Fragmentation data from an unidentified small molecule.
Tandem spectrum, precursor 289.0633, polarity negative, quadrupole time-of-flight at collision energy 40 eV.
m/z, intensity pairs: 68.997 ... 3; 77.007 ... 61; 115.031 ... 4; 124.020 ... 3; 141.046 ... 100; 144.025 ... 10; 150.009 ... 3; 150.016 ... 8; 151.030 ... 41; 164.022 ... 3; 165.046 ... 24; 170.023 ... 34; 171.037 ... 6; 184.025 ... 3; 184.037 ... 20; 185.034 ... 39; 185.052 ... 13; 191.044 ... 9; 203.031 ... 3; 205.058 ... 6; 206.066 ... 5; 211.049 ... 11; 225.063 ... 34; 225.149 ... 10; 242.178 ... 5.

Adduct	[M-H]-
Precursor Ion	C12H12F3N2OS-
Fragments	185.034 C8H4F3N2-; 141.046 C9H5N2-; 77.007 C2H5OS-
Formula	C12H13F3N2OS
Smiles	CC(CS(C)=O)Nc1cc(C#N)ccc1C(F)(F)F
Name	3-[(1-methanesulfinylpropan-2-yl)amino]-4-(trifluoromethyl)benzonitrile
